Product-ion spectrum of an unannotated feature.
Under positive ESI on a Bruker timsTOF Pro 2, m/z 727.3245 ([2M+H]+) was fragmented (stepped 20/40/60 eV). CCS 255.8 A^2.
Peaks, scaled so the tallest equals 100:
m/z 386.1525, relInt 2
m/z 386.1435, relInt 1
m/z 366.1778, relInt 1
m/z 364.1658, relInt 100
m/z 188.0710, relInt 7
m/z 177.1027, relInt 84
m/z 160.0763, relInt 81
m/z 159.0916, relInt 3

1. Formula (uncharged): C21H21N3O3
2. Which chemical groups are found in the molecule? amide, lactam, methoxy, benzene ring, indole
3. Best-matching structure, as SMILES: COc1ccc2[nH]cc(CC(=O)Nc3ccccc3N3CCCC3=O)c2c1
